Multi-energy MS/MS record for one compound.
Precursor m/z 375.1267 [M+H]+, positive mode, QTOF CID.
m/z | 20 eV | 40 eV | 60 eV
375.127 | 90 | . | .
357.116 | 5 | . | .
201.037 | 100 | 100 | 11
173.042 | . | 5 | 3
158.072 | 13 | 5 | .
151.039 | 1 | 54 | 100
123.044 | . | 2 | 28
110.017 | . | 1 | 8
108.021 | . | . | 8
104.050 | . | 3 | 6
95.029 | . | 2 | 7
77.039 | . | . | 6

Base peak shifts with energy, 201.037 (C9H7F2O3+) first, then 151.039 (C8H7O3+) at the top of the ramp.
{"fragments": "201.037 C9H7F2O3+, 158.072 C9H8N3+, 151.039 C8H7O3+, 123.044 C7H7O2+", "formula": "C18H16F2N4O3", "smiles": "COc1cc(C(=O)NCc2nc(-c3ccccc3)n[nH]2)ccc1OC(F)F", "name": "4-(difluoromethoxy)-3-methoxy-N-[(3-phenyl-1H-1,2,4-triazol-5-yl)methyl]benzamide"}
